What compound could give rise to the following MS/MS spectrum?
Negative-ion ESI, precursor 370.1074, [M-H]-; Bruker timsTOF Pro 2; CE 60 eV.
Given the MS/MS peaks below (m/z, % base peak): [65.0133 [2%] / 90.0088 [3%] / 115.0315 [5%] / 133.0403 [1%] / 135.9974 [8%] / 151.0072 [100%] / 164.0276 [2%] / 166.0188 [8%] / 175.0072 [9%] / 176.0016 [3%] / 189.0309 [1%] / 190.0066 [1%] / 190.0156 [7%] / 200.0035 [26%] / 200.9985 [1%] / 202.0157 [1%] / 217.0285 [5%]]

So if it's [M-H]-, the molecule itself is 370.1074 + 1.0073 = 371.1147 Da.
Formula: C18H18ClN5O2, -0.6 ppm, RDBE 12 (one of 106 candidates at 10 ppm).
Reading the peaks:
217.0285 C10H6ClN4-, loss of C8H11NO2
200.0035 C10H3ClN3-, loss of C8H14N2O2
175.0072 C9H4ClN2-, loss of C9H13N3O2
135.9974 C7H3ClN-, loss of C11H14N4O2
Rough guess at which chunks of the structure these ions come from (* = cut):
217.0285 *Nc1ccn(-c2ccc(Cl)cc2C#N)n1
200.0035 *c1ccn(-c2ccc(Cl)cc2C#N)n1
175.0072 *c1ccn(-c2ccc(Cl)cc2*)n1
135.9974 *c1ccc(Cl)cc1C#N
Identification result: 1-[1-(4-chloro-2-cyanophenyl)-1H-pyrazol-3-yl]-3-{2,2-dimethyl-3-oxabicyclo[3.1.0]hexan-1-yl}urea (C18H18ClN5O2) with SMILES CC1(C)OCC2CC21NC(=O)Nc1ccn(-c2ccc(Cl)cc2C#N)n1.
